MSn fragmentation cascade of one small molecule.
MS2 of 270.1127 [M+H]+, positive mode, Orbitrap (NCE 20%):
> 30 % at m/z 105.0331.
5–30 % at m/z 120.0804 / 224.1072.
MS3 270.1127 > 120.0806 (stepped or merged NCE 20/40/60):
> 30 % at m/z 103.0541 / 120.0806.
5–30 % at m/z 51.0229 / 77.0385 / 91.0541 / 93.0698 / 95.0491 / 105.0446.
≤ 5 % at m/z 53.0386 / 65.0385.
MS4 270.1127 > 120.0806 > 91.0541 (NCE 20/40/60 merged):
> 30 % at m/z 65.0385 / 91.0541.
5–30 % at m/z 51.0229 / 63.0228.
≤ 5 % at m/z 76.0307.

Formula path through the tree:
C16H16NO3+ -(C8H6O3)-> C8H10N+ -(CH3N)-> C7H7+
Which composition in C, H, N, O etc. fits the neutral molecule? C16H15NO3
Class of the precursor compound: Organic acids and derivatives > Carboxylic acids and derivatives
Biosynthetic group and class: Amino acids and Peptides > Small peptides > Dipeptides
Structure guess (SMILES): O=C(NC(Cc1ccccc1)C(=O)O)c1ccccc1
Name: N-Benzoyl-l-phenylalanine
